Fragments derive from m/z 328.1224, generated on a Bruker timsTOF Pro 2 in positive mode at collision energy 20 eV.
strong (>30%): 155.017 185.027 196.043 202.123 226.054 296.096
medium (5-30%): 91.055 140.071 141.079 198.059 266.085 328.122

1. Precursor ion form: [M+H]+
2. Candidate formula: C15H21NO5S
3. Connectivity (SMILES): COCc1ccccc1S(=O)(=O)N1CCOC2(CCOC2)C1
